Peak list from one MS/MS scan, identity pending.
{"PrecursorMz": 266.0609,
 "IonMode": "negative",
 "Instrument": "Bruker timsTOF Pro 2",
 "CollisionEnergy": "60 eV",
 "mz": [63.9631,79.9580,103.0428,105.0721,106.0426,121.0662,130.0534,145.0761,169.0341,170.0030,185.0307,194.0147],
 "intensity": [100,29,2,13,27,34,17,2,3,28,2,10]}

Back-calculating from [M-H]-, 266.0609 + 1.0073 yields a neutral mass of 267.0682 Da.
How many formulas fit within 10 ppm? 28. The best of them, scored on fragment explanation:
C11H13N3O3S +1.6 ppm, 100%
C8H14FN3O4S -2.7 ppm, 90%
C9H18NO4PS -4.6 ppm, 95%
The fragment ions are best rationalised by C11H13N3O3S (delta +1.6 ppm, RDBE 7).
Product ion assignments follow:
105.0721 C8H9-, loss of C3H3N3O3S
79.9580 O3S-, loss of C11H12N3
63.9631 O2S-, loss of C11H12N3O
Annotated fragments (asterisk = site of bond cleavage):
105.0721 *c1cccc(CC)c1
ID: CCc1cccc(S(=O)(=O)Nc2nonc2C)c1  FORMULA: C11H13N3O3S
